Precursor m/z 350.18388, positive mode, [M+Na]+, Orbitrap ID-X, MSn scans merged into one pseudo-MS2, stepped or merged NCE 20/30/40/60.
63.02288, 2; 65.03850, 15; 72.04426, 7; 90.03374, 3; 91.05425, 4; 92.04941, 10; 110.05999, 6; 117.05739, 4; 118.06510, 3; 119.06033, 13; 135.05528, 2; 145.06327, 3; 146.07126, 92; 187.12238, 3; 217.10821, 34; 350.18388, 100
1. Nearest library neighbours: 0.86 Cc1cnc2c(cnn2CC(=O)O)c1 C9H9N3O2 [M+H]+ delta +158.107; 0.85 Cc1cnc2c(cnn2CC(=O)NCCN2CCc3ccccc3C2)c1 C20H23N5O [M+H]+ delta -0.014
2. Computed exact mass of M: 327.1947
3. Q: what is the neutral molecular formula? C19H25N3O2
4. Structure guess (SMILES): COCc1c(C(=O)N2CC(C)CC(C)C2)cnn1-c1ccccc1
